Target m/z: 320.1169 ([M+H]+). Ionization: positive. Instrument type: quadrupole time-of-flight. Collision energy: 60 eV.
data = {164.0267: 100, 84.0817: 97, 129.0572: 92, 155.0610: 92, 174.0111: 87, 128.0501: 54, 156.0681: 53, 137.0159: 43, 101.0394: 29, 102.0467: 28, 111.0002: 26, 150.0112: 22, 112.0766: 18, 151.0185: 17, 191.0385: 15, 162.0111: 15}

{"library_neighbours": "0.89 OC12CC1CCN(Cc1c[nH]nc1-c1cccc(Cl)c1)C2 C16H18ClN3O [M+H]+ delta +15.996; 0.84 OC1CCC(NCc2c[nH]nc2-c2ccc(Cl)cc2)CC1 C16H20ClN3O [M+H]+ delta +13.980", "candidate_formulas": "C11H21ClF3N3S (-0.2 ppm), C8H20Cl2FN7O (+1.8 ppm), C16H18ClN3O2 (+2.7 ppm), C13H18FNO7 (+9.1 ppm); 55 CHNOPSFCl formulas within 10 ppm", "formula": "C16H18ClN3O2", "precursor_ion": "C16H19ClN3O2+", "fragments": "174.0111 C10H5ClN+, 156.0681 C10H8N2+, 155.0610 C10H7N2+, 128.0501 C9H6N+, 84.0817 C5H10N+", "smiles": "CC1(C(=O)O)CCN(Cc2c[nH]nc2-c2cccc(Cl)c2)C1"}
